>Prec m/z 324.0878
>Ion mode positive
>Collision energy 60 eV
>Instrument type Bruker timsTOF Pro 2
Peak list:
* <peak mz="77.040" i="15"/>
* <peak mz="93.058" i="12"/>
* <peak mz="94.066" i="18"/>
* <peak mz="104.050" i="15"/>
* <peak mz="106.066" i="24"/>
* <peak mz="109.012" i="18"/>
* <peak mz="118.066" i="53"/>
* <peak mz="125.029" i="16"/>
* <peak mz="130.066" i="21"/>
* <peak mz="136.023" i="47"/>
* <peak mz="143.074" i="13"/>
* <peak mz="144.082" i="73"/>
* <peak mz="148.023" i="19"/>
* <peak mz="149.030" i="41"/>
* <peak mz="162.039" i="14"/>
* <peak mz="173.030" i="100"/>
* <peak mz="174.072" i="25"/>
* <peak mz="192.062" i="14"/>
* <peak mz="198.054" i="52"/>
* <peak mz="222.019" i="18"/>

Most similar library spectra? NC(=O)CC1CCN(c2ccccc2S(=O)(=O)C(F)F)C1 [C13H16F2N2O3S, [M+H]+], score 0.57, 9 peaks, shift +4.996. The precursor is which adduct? [M+H]+. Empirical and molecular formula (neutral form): C13H16F3NO3S. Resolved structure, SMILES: CCS(=O)(=O)c1ccccc1N1CCC(O)(C(F)(F)F)C1.
